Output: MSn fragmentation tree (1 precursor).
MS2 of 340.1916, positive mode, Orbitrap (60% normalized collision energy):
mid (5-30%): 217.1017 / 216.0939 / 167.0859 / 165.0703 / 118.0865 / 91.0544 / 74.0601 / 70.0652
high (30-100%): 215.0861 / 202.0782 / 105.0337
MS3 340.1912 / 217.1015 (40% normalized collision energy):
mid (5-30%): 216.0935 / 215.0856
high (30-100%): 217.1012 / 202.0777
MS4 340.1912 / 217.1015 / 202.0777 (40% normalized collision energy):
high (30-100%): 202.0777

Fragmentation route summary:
C21H26NO3+, minus C4H13NO3 gives C17H13+, minus CH3 gives C16H10+
Identify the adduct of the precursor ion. [M+H]+
Candidate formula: C21H25NO3
Library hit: 5-[bis(2-hydroxyethyl)amino]-1,1-diphenylpent-3-yn-1-ol
Canonical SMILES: OCCN(CC#CCC(O)(c1ccccc1)c1ccccc1)CCO
